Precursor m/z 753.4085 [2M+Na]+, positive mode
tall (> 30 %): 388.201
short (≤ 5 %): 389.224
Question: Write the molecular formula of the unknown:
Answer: C22H27N3O2
Question: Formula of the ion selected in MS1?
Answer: C44H54N6NaO4+
Question: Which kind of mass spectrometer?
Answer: Bruker timsTOF Pro 2
Question: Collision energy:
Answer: 20 eV
Question: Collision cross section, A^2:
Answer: 275.4
